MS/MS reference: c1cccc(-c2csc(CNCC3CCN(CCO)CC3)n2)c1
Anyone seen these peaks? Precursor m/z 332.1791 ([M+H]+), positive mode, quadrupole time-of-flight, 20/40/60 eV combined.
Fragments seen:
strong (>30%): 142.123 [C8H16NO+]
medium (5-30%): 98.097 [C6H12N+] 122.072 134.019 140.108 [C8H14NO+] 142.032 150.103 162.037 [C9H8NS+] 332.180 [C18H26N3OS+]
weak (<5%): 110.097 [C7H12N+] 135.026 148.087 176.119
